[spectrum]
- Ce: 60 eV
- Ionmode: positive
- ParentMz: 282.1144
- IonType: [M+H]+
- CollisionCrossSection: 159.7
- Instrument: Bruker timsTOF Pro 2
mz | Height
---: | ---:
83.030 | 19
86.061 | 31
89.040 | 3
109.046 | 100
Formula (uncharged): C14H16FNO4. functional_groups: carboxylic acid, amide, benzene ring, morpholine, aryl fluoride. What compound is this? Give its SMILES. O=C(O)CC1COCCN1C(=O)Cc1cccc(F)c1.
